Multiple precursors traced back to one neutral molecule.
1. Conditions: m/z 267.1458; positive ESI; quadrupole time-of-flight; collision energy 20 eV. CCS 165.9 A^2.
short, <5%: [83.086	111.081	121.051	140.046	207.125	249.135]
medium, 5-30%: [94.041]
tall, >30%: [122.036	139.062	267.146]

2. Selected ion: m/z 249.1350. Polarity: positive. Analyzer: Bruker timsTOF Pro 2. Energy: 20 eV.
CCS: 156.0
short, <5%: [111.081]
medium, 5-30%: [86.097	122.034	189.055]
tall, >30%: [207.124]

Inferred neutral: 266.1385 from 267.1458 as [M+H]+, 266.1383 from 249.1350 as [M+H-H2O]+
1. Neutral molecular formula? C12H18N4O3
2. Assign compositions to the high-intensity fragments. from the [M+H]+ precursor, 207.125 C10H15N4O+, 139.062 C5H7N4O+, 122.036 C5H4N3O+, 111.081 C7H11O+, 94.041 C4H4N3+
3. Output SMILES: CCC(CC)(CC(=O)O)NC(=O)c1nccnc1N
